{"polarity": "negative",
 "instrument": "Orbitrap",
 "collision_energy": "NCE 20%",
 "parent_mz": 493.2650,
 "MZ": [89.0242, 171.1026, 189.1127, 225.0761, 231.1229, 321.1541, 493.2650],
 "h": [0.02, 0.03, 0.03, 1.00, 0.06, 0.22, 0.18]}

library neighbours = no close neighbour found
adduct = [M-H]-
neutral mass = 494.2727
candidate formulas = C23H42O11 (-0.9 ppm), C16H39FN6O10 (+2.2 ppm), C17H40F2N6O6S (+5.0 ppm); 83 CHNOPSFCl formulas within 5 ppm
formula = C23H42O11
